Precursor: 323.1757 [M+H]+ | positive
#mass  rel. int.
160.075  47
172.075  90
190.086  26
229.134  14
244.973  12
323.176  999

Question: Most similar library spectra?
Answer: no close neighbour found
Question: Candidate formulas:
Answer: C20H22N2O2 (+0.9 ppm), C14H28Cl2N4 (-2.1 ppm), C17H26ClF3 (+2.8 ppm); 16 CHNOPSFCl formulas within 5 ppm
Question: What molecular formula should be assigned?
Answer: C20H22N2O2
Question: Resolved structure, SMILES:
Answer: c1(C)ccc2[nH]c(CNCCCOc3ccccc3)cc(=O)c2c1
Question: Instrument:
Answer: Orbitrap ID-X
Question: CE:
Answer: 20% (normalized)
